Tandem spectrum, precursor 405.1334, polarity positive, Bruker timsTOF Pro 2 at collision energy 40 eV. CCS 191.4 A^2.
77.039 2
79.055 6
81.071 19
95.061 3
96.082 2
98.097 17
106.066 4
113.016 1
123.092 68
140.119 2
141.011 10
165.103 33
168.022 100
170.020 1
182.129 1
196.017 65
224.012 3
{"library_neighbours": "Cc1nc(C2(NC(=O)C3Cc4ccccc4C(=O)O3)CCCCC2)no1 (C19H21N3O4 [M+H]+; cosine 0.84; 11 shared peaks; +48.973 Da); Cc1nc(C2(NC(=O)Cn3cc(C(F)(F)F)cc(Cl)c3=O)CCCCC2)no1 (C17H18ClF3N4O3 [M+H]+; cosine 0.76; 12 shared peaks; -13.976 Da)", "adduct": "[M+H]+", "formula": "C19H21ClN4O4", "precursor_ion": "C19H22ClN4O4+", "rdbe": "11", "groups": "amide; lactam; benzene ring; aryl chloride", "smiles": "Cc1nc(C2(NC(=O)CN3C(=O)COc4ccc(Cl)cc43)CCCCC2)no1"}
